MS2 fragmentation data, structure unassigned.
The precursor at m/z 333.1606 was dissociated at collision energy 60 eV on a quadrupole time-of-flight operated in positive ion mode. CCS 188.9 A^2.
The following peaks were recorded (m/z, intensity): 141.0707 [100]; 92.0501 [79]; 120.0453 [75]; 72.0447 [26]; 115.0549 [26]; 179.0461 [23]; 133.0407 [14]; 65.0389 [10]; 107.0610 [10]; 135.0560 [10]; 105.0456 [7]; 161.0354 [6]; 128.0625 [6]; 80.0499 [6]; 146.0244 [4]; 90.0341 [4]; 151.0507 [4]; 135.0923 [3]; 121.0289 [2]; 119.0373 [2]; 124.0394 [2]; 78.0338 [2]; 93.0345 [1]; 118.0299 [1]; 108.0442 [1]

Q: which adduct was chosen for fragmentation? [M+H]+. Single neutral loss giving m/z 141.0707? C10H12N2O2. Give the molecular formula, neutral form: C21H20N2O2. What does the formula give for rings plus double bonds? 13. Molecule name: N,N-dimethyl-4-[2-(naphthalen-1-yl)acetamido]benzamide. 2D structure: CN(C)C(=O)c1ccc(NC(=O)Cc2cccc3ccccc23)cc1.
